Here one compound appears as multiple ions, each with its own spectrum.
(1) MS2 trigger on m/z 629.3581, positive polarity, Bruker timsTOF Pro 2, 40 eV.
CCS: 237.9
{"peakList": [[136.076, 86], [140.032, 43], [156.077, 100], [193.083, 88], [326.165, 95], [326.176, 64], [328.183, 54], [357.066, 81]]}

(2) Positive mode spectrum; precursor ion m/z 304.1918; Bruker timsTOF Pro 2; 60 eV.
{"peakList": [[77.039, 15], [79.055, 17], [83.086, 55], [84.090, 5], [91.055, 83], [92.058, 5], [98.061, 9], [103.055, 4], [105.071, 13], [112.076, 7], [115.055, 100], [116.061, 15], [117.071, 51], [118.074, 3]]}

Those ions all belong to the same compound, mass 303.1844 from 629.3581 as [2M+Na]+; 303.1845 from 304.1918 as [M+H]+.
Formula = C18H25NO3
Fragments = from the [2M+Na]+ precursor, 193.083 C9H14NaO3+; 156.077 C9H11NNa+; 136.076 C8H10NO+
Smiles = CC(C)CC(C)(CC(=O)O)C(=O)N1CCC1c1ccccc1
Name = 3,5-dimethyl-3-(2-phenylazetidine-1-carbonyl)hexanoic acid
